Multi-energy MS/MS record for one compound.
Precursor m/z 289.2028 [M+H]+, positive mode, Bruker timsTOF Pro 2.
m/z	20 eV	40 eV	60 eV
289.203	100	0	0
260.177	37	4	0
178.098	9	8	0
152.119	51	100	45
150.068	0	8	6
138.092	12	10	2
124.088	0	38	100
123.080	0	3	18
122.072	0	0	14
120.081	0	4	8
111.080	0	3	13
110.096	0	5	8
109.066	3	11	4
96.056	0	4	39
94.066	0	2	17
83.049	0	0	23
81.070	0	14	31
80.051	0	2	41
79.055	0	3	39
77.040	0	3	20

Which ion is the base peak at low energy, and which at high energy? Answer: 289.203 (C16H25N4O+) and 124.088 (C6H10N3+), respectively.
Question: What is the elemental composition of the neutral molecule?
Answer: C16H24N4O
Question: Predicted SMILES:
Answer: CCn1nc(NC(=O)C2CC23CCNCC3)cc1C1CC1
